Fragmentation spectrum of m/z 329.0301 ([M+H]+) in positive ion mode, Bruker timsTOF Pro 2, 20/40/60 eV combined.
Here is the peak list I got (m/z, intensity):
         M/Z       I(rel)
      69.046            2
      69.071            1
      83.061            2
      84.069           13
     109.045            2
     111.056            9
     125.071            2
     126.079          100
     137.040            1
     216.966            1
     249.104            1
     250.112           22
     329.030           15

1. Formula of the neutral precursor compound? C13H14BrFN2O2
2. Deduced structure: Cc1cc(F)cc(Br)c1OCc1nnc(C(C)C)o1
